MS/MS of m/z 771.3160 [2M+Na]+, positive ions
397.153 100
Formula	C23H22N2O3
Instrument	Bruker timsTOF Pro 2
Collision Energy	40 eV
Ccs	282.6
